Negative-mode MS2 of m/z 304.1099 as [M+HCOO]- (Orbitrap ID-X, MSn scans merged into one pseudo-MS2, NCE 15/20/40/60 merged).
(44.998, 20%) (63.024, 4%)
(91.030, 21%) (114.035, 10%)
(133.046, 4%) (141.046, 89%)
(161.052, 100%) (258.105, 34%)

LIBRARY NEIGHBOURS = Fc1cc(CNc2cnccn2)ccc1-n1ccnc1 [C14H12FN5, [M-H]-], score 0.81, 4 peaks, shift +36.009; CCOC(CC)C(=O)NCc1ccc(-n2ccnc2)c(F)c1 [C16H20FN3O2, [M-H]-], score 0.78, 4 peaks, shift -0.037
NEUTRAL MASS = 259.1121
FORMULA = C14H14FN3O
RDBE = 9
SMILES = c1cc(-c2ccn[nH]2)cc(C(=O)NCC2CC2)c1F
